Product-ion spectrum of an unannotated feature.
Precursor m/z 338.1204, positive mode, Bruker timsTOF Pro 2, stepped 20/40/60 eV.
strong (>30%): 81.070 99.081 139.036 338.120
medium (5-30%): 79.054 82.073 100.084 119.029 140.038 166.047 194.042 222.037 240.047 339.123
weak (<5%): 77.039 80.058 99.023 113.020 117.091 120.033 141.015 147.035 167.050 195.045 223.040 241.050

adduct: [M+H]+
formula: C17H17F2NO4
groups: ester, benzene ring, aryl fluoride
smiles: O=C(Cc1coc(-c2ccc(F)c(F)c2)n1)OCC1CCCCO1
